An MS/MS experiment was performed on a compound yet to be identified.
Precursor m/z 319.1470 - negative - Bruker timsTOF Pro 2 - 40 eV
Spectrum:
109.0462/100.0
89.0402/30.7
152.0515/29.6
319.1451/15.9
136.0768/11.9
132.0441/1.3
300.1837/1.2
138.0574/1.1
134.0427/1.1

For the [M-H]- case the neutral comes to 319.1470 + 1.0073 = 320.1543 Da.
Taking C17H21FN2O3 from the 33 candidates at 10 ppm (+2.0 ppm error, RDBE 8).
Interpreting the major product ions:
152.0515 C8H7FNO-, loss of C9H13NO2
136.0768 C8H10NO-, loss of C9H10FNO2
109.0462 C7H6F-, loss of C10H14N2O3
89.0402 C7H5-, loss of C10H15FN2O3
Annotation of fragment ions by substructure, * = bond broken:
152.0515 *NC(=O)c1cccc(F)c1C
136.0768 *NC(=O)c1cccc(*)c1C
109.0462 *c1cccc(F)c1C
89.0402 *c1cccc(*)c1C
Note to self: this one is O=C(NC1CCC(=O)NC1C1CCCO1)c1cccc(F)c1C, C17H21FN2O3.
